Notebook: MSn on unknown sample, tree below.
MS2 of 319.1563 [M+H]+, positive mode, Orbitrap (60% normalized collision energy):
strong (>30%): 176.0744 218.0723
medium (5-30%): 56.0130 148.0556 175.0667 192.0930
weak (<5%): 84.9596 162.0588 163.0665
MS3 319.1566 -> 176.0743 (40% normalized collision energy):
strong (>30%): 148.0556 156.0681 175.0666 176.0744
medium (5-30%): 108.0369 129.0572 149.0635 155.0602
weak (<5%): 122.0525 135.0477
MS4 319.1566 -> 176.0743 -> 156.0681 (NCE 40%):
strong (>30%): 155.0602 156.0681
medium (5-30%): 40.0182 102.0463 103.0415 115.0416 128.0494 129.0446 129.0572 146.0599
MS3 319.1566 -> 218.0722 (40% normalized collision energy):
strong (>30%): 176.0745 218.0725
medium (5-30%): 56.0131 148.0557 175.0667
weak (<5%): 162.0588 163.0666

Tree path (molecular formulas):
C16H20FN4O2+ -(C6H11N2O2)-> C10H9FN2+ -(FH)-> C10H8N2+
C16H20FN4O2+ -(C5H11NO)-> C11H9FN3O+
{"formula": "C16H19FN4O2", "smiles": "CC1(NC(=O)NCc2ccc(-n3ccnc3)c(F)c2)CCOC1", "name": "1-{[3-fluoro-4-(1H-imidazol-1-yl)phenyl]methyl}-3-(3-methyloxolan-3-yl)urea"}
